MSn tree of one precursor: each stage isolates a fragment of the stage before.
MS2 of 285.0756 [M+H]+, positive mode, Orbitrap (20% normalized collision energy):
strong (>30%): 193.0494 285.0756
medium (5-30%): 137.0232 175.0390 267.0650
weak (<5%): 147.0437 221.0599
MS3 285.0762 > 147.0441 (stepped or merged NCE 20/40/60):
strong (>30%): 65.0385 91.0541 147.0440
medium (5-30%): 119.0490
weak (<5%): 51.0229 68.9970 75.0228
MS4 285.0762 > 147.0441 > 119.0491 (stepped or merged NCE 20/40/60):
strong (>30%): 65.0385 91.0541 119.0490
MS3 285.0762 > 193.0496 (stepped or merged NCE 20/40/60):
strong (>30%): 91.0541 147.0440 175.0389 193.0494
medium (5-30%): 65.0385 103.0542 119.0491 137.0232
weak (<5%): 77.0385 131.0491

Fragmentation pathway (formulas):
C16H13O5+ -(C7H6O3)-> C9H7O2+ -(CO)-> C8H7O+
C16H13O5+ -(C6H4O)-> C10H9O4+
Q: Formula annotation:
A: C16H12O5
Q: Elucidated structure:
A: O=C1C(=Cc2ccc(O)c(O)c2)COc2cc(O)ccc21
Q: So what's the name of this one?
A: Sappanone a
Q: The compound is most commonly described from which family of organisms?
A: Fabaceae
